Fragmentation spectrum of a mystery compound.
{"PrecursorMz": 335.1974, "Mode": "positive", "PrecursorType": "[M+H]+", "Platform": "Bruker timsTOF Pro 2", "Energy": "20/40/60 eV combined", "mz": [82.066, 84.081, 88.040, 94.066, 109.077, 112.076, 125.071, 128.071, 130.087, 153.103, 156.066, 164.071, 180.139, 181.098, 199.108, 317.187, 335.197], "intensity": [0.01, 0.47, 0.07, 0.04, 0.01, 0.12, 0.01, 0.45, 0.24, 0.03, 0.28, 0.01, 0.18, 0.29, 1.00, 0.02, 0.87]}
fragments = 199.108 C9H15N2O3+, 181.098 C9H13N2O2+, 156.066 C7H10NO3+, 128.071 C6H10NO2+, 84.081 C5H10N+
formula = C18H26N2O4
groups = carboxylic acid, urea, benzene ring, piperidine
smiles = c1cccc(OCCNC(=O)N2CCCC(C(=O)O)C2)c1C(C)C
